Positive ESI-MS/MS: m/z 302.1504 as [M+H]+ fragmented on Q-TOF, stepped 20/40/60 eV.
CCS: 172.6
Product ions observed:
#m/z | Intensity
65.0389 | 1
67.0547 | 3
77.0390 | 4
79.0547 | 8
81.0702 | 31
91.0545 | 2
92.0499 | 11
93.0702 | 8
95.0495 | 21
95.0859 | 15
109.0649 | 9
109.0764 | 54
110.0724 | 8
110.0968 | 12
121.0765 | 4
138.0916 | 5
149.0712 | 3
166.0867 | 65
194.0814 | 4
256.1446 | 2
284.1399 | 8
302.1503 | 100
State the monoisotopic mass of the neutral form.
301.1426
Molecular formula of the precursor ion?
C16H20N3O3+
What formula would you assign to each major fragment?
166.0867 C9H12NO2+; 109.0764 C6H9N2+; 95.0859 C7H11+; 95.0495 C6H7O+; 81.0702 C6H9+
Interpret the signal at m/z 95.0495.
C6H7O+
Which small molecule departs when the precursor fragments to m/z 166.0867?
C7H8N2O
Suggest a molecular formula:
C16H19N3O3
Rings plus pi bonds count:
9
Please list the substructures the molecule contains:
amide, imide, pyridine
Molecular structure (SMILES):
Cc1ccc(NC(=O)CN2C(=O)C3CCCCC3C2=O)nc1
